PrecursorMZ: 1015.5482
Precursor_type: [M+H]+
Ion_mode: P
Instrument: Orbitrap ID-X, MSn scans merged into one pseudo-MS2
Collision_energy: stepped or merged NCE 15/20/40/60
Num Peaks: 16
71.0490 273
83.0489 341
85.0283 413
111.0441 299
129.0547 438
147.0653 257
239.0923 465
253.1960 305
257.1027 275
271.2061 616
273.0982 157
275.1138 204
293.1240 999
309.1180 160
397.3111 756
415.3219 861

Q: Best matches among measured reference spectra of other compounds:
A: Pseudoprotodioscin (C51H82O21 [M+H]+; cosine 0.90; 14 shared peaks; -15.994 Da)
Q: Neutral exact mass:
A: 1014.5399
Q: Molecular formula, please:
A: C51H82O20
Q: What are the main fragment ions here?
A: 415.3219 C27H43O3+, 397.3111 C27H41O2+, 293.1240 C12H21O8+, 271.2061 C19H27O+, 253.1960 C19H25+, 129.0547 C6H9O3+, 85.0283 C4H5O2+, 83.0489 C5H7O+
Q: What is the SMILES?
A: OC1C(O)C(C)OC(OC2C(OC3CCC4(C)C(=CCC5C4CCC4(C)C5CC5OC6(CCC(C)CO6)C(C)C54)C3)OC(CO)C(OC3OC(C)C(OC4OC(C)C(O)C(O)C4O)C(O)C3O)C2O)C1O
Q: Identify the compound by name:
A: Formosanin C
Q: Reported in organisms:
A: Paris polyphylla, Trachycarpus wagnerianus and others
